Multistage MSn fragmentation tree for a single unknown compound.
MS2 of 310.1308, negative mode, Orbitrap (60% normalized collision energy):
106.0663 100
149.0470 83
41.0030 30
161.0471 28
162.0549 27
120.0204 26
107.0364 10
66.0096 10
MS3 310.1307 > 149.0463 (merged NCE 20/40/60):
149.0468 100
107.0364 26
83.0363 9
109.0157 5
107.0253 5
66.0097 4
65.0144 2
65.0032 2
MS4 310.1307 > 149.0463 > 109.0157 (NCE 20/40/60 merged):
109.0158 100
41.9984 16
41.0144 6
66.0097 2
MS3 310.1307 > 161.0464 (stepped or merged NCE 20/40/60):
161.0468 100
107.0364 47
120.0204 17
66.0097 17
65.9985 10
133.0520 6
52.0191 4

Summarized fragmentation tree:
C16H16N5O2- -(C10H11NO)-> C6H5N4O- -(C3H4)-> C3HN4O-
C16H16N5O2- -(C9H11NO)-> C7H5N4O-
Ion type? [M-H]-. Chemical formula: C16H17N5O2. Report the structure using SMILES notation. Cc1ccc(NC(=O)CCc2c(C)nc3nc[nH]n3c2=O)cc1.
